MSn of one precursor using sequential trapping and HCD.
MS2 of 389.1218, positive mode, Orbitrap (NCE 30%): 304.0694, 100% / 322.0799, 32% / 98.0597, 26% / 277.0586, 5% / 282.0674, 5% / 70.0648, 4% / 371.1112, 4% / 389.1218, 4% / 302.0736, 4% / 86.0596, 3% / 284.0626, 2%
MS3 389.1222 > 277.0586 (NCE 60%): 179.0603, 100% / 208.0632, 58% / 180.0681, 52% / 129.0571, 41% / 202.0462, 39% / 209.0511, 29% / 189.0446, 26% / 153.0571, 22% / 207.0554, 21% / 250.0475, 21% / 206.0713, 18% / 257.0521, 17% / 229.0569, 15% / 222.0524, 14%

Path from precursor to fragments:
C19H16F3N4O2+ -(C5H8N2O)-> C14H8F3N2O+
- Adduct: [M+H]+
- Deduce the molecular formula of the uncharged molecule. C19H15F3N4O2
- Report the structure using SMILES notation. N#Cc1cc(C(=O)Nc2cccc(CN3CCCC3=O)c2)cnc1C(F)(F)F
